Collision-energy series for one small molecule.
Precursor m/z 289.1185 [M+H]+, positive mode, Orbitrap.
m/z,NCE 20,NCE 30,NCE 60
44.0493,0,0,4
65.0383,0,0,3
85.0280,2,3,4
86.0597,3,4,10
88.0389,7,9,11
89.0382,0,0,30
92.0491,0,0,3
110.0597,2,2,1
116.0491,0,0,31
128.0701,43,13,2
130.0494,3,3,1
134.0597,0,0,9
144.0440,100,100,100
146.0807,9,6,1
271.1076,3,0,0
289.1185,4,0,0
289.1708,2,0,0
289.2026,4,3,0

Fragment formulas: 144.0440 C9H6NO+, 128.0701 C6H10NO2+, 116.0491 C8H6N+, 88.0389 C3H6NO2+
Molecular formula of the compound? C15H16N2O4
Proposed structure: O=C(O)CC1CN(C(=O)c2cc3ccccc3[nH]2)CCO1
